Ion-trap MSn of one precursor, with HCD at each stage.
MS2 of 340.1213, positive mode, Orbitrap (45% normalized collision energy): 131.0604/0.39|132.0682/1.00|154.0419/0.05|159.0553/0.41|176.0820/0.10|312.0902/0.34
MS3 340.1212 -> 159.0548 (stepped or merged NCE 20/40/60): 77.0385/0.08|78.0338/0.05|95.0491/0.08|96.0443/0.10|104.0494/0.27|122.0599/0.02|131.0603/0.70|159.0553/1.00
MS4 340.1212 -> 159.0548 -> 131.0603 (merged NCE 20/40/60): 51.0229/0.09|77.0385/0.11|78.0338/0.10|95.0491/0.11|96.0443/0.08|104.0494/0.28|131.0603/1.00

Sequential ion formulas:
C19H19ClN3O+ -(C10H12ClN)-> C9H7N2O+ -(CO)-> C8H7N2+
Which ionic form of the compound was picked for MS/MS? [M+H]+. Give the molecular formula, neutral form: C19H18ClN3O. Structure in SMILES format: c1cc(C2(NC(=O)Cc3c[nH]c4ncccc34)CCC2)ccc1Cl.
